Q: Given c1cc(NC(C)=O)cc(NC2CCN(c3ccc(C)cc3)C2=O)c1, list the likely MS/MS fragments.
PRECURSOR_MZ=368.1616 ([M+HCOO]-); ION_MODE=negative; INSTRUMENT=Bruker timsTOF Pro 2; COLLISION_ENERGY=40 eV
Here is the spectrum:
**Intense, >30%** 133.0411,148.0631,322.1579
**Moderate, 5-30%** 146.0473,161.0728,173.0705,175.0871,280.1473
